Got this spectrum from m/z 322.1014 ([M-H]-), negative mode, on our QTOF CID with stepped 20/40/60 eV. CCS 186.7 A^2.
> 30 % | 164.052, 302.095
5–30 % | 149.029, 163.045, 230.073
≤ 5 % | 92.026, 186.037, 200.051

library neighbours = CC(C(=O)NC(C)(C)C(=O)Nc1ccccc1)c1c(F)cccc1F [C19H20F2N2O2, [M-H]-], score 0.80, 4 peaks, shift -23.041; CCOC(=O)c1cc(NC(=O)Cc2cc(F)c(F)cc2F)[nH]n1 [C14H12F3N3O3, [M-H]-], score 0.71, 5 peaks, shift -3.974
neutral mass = 323.1081
formula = C15H15F2N3O3
rdbe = 9
smiles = CCOC(=O)c1cc(NC(=O)C(C)c2c(F)cccc2F)[nH]n1
